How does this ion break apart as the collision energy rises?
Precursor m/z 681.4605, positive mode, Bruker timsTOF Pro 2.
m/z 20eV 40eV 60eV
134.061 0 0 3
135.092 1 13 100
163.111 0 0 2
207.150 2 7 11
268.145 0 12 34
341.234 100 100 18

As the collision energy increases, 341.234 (C20H29N4O+) gives way to 135.092 (C8H11N2+) as the dominant ion.
adduct	[2M+H]+
formula	C20H28N4O
smiles	CCN(CC)C(=O)c1ccc(CNC2CCCc3c2cnn3C)cc1
name	N,N-diethyl-4-{[(1-methyl-4,5,6,7-tetrahydro-1H-indazol-4-yl)amino]methyl}benzamide
